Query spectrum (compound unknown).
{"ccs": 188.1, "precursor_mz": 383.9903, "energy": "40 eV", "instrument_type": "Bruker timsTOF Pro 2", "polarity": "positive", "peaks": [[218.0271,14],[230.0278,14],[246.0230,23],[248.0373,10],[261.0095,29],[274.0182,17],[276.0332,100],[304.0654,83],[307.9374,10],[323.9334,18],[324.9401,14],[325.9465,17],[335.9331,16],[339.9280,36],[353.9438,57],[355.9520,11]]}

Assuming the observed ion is [M+H]+, M is 383.9903 - 1.0073 = 382.9830 Da.
Allowing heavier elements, C15H14BrNO4S fits at +0.9 ppm (RDBE 9).
Sub-formulas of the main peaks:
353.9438 C13H9BrNO4S+, loss of C2H6
339.9280 C12H7BrNO4S+, loss of C3H8
304.0654 C15H14NO4S+, loss of hydrogen bromide (BrH)
276.0332 C13H10NO4S+, loss of C2H5Br
246.0230 C12H8NO3S+, loss of C3H7BrO
Substructures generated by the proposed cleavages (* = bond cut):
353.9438 *Oc1cc(C=Cc2ncc(C(=O)O)s2)cc(Br)c1OC
339.9280 *Oc1cc(C=Cc2ncc(C(=O)O)s2)cc(Br)c1O*
304.0654 *c1cc(C=Cc2ncc(C(=O)O)s2)cc(OCC)c1OC
276.0332 *Oc1cc(C=Cc2ncc(C(=O)O)s2)cc(*)c1OC
What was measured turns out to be CCOc1cc(C=Cc2ncc(C(=O)O)s2)cc(Br)c1OC, i.e. C15H14BrNO4S.
